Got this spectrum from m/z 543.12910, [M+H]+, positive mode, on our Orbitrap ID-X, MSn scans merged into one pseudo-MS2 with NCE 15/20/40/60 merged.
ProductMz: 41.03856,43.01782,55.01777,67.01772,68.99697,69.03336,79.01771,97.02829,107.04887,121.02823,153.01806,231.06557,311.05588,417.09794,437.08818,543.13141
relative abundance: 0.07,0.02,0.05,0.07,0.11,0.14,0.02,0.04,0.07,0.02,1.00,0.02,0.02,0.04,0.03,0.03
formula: C30H22O10
fragments: 153.01806 C7H5O4+; 107.04887 C7H7O+; 67.01772 C4H3O+; 55.01777 C3H3O+; 41.03856 C3H5+
class: Phenylpropanoids and polyketides > Flavonoids > Biflavonoids and polyflavonoids
np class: Shikimates and Phenylpropanoids > Flavonoids
groups: ketone; phenol; benzene ring
smiles: O=C1c2c(O)cc(O)cc2OC(c2ccc(O)cc2)C1C1C(=O)c2c(O)cc(O)cc2OC1c1ccc(O)cc1
reported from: Stellera chamaejasme, Wikstroemia sikokiana, among others
